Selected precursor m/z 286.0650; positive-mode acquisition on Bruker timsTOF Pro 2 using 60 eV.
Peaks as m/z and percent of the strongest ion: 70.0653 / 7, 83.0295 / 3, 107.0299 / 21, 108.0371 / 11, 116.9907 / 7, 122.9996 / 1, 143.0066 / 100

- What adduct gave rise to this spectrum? [M+H]+
- Mass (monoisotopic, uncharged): 285.0568
- Which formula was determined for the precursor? C13H14ClFNO3+
- Which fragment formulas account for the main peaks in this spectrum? 143.0066 C7H5ClF+, 108.0371 C7H5F+, 107.0299 C7H4F+, 70.0653 C4H8N+
- Fragment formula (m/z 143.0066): C7H5ClF+
- Loss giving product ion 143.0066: C6H9NO3
- Identify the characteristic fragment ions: 70.0653 = pyrrolinium (proline/pyrrolidine immonium)
- What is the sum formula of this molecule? C13H13ClFNO3
- Unsaturation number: 7
- Present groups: carboxylic acid, amide, benzene ring, pyrrolidine, aryl fluoride, aryl chloride
- Identify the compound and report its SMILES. O=C(O)C1CCCN1C(=O)Cc1c(F)cccc1Cl
- Which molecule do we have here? 1-[2-(2-chloro-6-fluorophenyl)acetyl]pyrrolidine-2-carboxylic acid
